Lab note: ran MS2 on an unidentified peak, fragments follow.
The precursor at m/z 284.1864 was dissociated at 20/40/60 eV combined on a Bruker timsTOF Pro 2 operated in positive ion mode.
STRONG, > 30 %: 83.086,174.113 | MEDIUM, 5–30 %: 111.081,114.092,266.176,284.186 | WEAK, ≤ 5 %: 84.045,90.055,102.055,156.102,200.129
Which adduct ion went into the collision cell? [M+H]+. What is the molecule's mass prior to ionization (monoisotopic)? 283.1784. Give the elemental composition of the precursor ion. C15H26NO4+. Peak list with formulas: 266.176 C15H24NO3+, 174.113 C8H16NO3+, 156.102 C8H14NO2+, 114.092 C6H12NO+, 111.081 C7H11O+, 102.055 C4H8NO2+, 83.086 C6H11+. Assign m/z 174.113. C8H16NO3+. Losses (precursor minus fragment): H2O (water) to 266.176. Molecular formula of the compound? C15H25NO4. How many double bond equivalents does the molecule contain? 4. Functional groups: carboxylic acid, amide. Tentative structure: C(CN(C(=O)C1CCCCC1)C1CCOCC1)C(=O)O. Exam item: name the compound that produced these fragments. 3-[1-cyclohexyl-N-(oxan-4-yl)formamido]propanoic acid.
